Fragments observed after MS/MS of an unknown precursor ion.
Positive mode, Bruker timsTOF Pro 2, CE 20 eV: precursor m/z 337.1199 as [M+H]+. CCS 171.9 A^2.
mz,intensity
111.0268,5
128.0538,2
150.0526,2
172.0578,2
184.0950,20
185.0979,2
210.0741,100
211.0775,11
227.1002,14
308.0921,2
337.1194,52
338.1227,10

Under [M+H]+, neutral M equals 337.1199 - 1.0073 = 336.1126 Da.
formula_candidates=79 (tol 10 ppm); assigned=C14H19F3N2O2S; error=+2.1 ppm; rdbe=5
Main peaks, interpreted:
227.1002 C8H14F3N2O2+, loss of C6H6S
210.0741 C8H11F3NO2+, loss of C6H9NS
184.0950 C7H13F3NO+, loss of C7H7NOS
111.0268 C6H7S+, loss of C8H13F3N2O2
Assign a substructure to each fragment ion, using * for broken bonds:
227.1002 *NC(=O)N1CCC(C(O)C(F)(F)F)CC1
210.0741 *C(=O)N1CCC(C(O)C(F)(F)F)CC1
184.0950 *N1CCC(C(O)C(F)(F)F)CC1
111.0268 *CCc1cccs1
Identified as O=C(NCCc1cccs1)N1CCC(C(O)C(F)(F)F)CC1 (molecular formula C14H19F3N2O2S).
Any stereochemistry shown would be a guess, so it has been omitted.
